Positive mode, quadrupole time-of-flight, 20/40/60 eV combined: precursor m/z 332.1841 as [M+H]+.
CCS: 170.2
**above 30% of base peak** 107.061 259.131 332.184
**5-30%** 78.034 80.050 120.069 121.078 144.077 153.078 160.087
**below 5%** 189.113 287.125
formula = C15H21N7O2
groups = amide; tertiary amine; aniline nitrogen; pyridine
smiles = CN(C)C(=O)Cn1nc2n(c1=O)CCN(Cc1ccnc(N)c1)C2
